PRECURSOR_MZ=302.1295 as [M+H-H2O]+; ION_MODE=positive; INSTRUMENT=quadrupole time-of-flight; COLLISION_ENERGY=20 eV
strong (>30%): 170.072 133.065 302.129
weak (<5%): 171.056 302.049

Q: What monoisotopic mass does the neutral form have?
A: 319.1321
Q: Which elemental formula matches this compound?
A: C19H17N3O2
Q: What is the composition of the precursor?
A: C19H16N3O+
Q: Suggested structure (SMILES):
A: O=C(NC1c2ccccc2CC1O)c1ccccc1-n1cccn1
